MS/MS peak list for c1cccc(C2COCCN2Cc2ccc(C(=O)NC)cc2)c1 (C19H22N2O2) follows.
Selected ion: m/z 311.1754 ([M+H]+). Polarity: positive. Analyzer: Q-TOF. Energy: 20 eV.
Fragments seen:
| m/z | rel. int. | ion |
|---|---|---|
| 105.070 | 3 | C8H9+ |
| 120.082 | 8 | C8H10N+ |
| 148.077 | 93 | C9H10NO+ |
| 162.092 | 6 | C10H12NO+ |
| 191.119 | 83 | C11H15N2O+ |
| 268.133 | 15 | C17H18NO2+ |
| 280.133 | 6 | C18H18NO2+ |
| 311.176 | 100 | C19H23N2O2+ |
